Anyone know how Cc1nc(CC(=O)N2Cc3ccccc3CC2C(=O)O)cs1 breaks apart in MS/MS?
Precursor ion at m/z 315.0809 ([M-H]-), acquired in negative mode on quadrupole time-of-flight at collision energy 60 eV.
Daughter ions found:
+, up to 5% at m/z 72.0088 / 77.0386 / 117.0455 / 196.0758.
++, 5 to 30% at m/z 70.9955 / 115.0546 / 126.0017 / 128.0495 / 132.0808.
+++, over 30% at m/z 103.0549 / 105.0698 / 130.0659 / 176.0711.
CCS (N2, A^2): 187.8
